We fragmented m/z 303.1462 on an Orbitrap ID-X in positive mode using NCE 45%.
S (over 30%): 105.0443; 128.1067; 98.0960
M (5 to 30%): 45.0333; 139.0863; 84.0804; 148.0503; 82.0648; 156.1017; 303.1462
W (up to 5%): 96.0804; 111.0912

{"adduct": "[M+H]+", "precursor_ion": "C15H19N4O3+", "formula": "C15H18N4O3", "rdbe": "9", "smiles": "COCC(=O)N1CCCCC1c1nc(-c2cccnc2)no1", "name": "2-METHOXY-1-{2-[3-(PYRIDIN-3-YL)-1,2,4-OXADIAZOL-5-YL]PIPERIDIN-1-YL}ETHAN-1-ONE"}
